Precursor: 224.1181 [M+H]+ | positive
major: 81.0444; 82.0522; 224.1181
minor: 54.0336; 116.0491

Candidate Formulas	C14H13N3 (-0.6 ppm), C6H17N5O2S (+2.4 ppm)
Formula	C14H13N3
Fragments	116.0491 C8H6N+, 82.0522 C4H6N2+, 81.0444 C4H5N2+
Name	Fadrozole
Smiles	c1cc(C#N)ccc1C1CCCc2cncn21
Instrument	Orbitrap ID-X
Collision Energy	stepped or merged NCE 15/20/60
